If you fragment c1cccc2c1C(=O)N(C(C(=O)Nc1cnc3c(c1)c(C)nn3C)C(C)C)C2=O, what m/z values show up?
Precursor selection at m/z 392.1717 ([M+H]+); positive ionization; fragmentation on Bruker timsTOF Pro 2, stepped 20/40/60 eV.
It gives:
102.0341:4 130.0294:52 133.0293:3 148.0401:52 160.0401:52 162.0894:3 163.0980:5 174.0556:3 189.0774:7 202.0869:100 217.1458:3 392.1730:59
